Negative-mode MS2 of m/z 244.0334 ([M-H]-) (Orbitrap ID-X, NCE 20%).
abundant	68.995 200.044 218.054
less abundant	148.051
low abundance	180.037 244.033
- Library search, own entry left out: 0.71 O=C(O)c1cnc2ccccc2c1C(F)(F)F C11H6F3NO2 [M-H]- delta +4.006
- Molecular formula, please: C9H6F3N3O2
- Neutral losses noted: CO2 (carbon dioxide) to 200.044
- What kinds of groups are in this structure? carboxylic acid, pyridine, imidazole, trifluoromethyl
- Report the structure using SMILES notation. Cn1c(C(F)(F)F)nc2cncc(C(=O)O)c21
